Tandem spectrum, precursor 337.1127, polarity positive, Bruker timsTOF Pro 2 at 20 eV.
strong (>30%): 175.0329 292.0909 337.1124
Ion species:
[M+H]+
Formula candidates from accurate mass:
C16H21N2O2PS (-2.1 ppm), C18H16N4OS (+2.8 ppm), C16H26Cl2OS (-8.1 ppm); 83 CHNOPSFCl formulas within 10 ppm
Chemical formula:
C18H16N4OS
What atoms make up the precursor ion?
C18H17N4OS+
Fragment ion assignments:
292.0909 C17H14N3S+, 175.0329 C9H7N2S+
Which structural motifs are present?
amide, aniline nitrogen, benzene ring, pyridine, thiazole
SMILES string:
C1(C(N)=O)Cc2ccccc2N1Cc1csc(-c2ccccn2)n1
